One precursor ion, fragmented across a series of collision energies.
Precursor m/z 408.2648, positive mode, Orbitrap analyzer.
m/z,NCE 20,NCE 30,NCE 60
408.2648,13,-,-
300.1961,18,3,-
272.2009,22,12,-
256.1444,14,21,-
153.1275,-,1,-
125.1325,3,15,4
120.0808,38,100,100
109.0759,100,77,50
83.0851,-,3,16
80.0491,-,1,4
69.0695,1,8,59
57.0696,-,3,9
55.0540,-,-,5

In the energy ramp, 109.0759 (C6H9N2+) starts as the base peak and 120.0808 (C8H10N+) ends as it.
adduct: [M+H]+
formula: C25H33N3O2
smiles: CC(C)C1CCC(C(=O)NC(Cc2ccccc2)C(=O)NCc2cccnc2)CC1
